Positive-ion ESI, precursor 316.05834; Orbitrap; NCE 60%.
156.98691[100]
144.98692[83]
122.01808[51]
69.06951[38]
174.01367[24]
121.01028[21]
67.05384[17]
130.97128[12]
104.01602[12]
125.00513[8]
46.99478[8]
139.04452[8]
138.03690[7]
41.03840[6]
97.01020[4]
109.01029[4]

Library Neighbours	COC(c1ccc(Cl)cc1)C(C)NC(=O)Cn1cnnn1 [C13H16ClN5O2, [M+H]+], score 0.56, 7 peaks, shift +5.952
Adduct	[M+H]+
Neutral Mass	315.0518
Formula	C14H18ClNOS2
Precursor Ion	C14H19ClNOS2+
Smiles	O=C(CSC1CCCC1)N1CCc2sc(Cl)cc2C1
